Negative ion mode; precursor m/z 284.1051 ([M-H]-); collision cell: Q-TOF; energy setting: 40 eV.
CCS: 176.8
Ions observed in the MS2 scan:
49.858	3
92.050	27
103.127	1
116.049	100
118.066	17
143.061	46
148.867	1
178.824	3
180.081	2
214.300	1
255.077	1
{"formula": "C15H15N3O3", "smiles": "O=C(NC1CC(C(=O)O)C1)c1cnn(-c2ccccc2)c1"}
